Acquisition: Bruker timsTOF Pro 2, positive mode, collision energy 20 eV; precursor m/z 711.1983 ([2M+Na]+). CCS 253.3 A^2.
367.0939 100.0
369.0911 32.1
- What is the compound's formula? C17H17ClN4O2
- Report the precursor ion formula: C34H34Cl2N8NaO4+
